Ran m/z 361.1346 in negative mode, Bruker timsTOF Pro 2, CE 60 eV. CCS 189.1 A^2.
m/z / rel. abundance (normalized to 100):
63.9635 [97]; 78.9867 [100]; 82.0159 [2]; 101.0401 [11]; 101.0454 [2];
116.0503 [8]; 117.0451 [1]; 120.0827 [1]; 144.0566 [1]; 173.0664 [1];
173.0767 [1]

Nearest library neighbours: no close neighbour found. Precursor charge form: [M-H]-. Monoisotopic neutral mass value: 362.1413. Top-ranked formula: C17H22N4O3S. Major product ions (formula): 78.9867 CH3O2S-, 63.9635 O2S-. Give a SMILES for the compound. CS(=O)(=O)C1CCCCC1NC(=O)Cn1cc(-c2ccccc2)nn1.
